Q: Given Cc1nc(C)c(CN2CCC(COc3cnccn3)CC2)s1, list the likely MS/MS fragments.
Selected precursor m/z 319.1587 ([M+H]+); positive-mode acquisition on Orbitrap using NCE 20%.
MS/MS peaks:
98.096	32
126.037	100
194.129	5
223.126	19
319.159	5
